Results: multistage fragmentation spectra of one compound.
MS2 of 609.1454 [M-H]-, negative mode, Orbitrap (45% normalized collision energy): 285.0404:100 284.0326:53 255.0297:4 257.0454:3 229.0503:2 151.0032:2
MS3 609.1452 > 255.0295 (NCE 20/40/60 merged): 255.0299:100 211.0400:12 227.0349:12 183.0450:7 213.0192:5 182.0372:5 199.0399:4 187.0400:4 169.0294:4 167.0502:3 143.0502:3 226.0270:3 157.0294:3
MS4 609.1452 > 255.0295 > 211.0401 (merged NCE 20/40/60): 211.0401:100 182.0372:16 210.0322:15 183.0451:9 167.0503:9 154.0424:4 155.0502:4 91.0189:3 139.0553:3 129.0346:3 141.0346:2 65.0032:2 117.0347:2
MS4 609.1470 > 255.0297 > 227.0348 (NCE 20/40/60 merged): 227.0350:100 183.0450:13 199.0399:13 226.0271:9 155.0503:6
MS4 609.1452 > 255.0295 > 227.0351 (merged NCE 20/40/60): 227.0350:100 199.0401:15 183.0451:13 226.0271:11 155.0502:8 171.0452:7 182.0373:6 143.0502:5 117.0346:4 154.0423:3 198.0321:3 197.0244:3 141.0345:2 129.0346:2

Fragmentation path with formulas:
C27H29O16- -(C13H22O11)-> C14H7O5- -(CO2)-> C13H7O3-
C27H29O16- -(C13H22O11)-> C14H7O5- -(CO)-> C13H7O4-
C27H29O16- -(C13H22O11)-> C14H7O5- -(CO)-> C13H7O4-
{"formula": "C27H30O16", "class": "Phenylpropanoids and polyketides > Flavonoids", "name": "Kaempferol 3-O-gentiobioside", "smiles": "O=c1c(OC2OC(COC3OC(CO)C(O)C(O)C3O)C(O)C(O)C2O)c(-c2ccc(O)cc2)oc2cc(O)cc(O)c12", "reported_from": "Senna alata, Tribulus terrestris and others"}
